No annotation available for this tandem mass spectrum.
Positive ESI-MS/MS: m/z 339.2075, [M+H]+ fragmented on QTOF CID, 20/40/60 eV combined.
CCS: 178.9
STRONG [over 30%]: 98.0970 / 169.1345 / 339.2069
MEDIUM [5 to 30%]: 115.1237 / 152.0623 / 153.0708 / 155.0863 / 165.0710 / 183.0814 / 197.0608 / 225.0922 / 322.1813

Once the [M+H]+ adduct is accounted for, M = 339.2075 - 1.0073 = 338.2002 Da.
Candidates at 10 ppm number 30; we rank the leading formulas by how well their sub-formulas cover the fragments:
C21H26N2O2 +2.4 ppm, 97%
C11H24F2N8O2 +3.5 ppm, 97%
C12H28FN6O2P +2.0 ppm, 85%
C14H23FN8O +6.9 ppm, 69%
C13H30N4O4S +4.3 ppm, 62%
Tied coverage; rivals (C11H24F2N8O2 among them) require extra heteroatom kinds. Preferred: C21H26N2O2, +2.4 ppm, RDBE 10.
Candidate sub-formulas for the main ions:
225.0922 C15H13O2+, loss of C6H14N2
183.0814 C13H11O+, loss of C8H16N2O
169.1345 C9H17N2O+, loss of C12H10O
165.0710 C13H9+, loss of C8H18N2O2
155.0863 C12H11+, loss of C9H16N2O2
153.0708 C12H9+, loss of C9H18N2O2
98.0970 C6H12N+, loss of C15H15NO2
Substructures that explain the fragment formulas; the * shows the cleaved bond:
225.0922 *C(=O)CCOc1ccccc1-c1ccccc1
183.0814 *COc1ccccc1-c1ccccc1
169.1345 *CCC(=O)N1CCC(N)CC1C
155.0863 *c1ccccc1-c1ccccc1
Annotation: CC1CC(N)CCN1C(=O)CCOc1ccccc1-c1ccccc1, C21H26N2O2
